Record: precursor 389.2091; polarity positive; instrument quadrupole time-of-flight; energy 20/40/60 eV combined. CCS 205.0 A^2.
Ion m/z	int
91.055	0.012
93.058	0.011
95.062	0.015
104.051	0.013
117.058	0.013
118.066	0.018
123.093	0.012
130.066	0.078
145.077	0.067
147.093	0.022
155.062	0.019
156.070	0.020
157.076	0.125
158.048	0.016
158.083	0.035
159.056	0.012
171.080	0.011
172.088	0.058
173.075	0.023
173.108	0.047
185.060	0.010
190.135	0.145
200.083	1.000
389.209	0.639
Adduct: [M+H]+
Candidate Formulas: C22H24N6O (+1.7 ppm), C20H29N4O2P (-2.5 ppm), C16H31F3N2O3S (+2.8 ppm), C17H30FN4O3P (-5.5 ppm); 75 CHNOPSFCl formulas within 10 ppm
Formula: C22H24N6O
Rdbe: 14
Groups: urea; benzene ring; pyrrolidine; pyrazole
Smiles: Cc1c(NC(=O)N2C3C=C(c4ccnn4C)CC2CC3)cnn1-c1ccccc1
